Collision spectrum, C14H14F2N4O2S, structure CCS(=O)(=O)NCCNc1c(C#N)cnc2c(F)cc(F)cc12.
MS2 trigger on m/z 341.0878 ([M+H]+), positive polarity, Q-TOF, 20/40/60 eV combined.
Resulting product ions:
>30%: 206.0530 [C10H6F2N3+], 341.0887 [C14H15F2N4O2S+] | 5-30%: 136.0431 [C4H10NO2S+], 159.0363, 186.0474, 205.0573 [C11H7F2N2+], 218.0525 [C11H6F2N3+] | <5%: 101.0602, 152.0311, 204.0489, 232.0694 [C12H8F2N3+], 247.0790 [C12H9F2N4+]
